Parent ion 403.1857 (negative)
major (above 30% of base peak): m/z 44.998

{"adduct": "[M+HCOO]-", "candidate_formulas": "C21H27FN2S (-1.1 ppm), C13H31N2O7P (+1.7 ppm), C18H25F3N2O2 (+1.9 ppm), C15H27ClN6O2 (-2.5 ppm); 24 CHNOPSFCl formulas within 5 ppm", "formula": "C18H25F3N2O2", "groups": "alcohol; urea; benzene ring; trifluoromethyl", "smiles": "CC(CCNC(=O)N1CC(C(C)(C)O)C1)c1cccc(C(F)(F)F)c1", "instrument": "Orbitrap ID-X", "collision_energy": "NCE 60"}
